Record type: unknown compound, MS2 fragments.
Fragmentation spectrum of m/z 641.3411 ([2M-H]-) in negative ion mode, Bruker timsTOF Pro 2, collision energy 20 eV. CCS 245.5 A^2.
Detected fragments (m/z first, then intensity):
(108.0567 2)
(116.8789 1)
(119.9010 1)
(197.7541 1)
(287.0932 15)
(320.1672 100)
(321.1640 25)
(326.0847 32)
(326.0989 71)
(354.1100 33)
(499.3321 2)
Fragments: 320.1672 C18H23FNO3-
Formula: C18H24FNO3
Groups: carboxylic acid, amide, benzene ring, piperidine, aryl fluoride
Smiles: CC(CC(=O)N1CCCCC1CCC(=O)O)c1cccc(F)c1
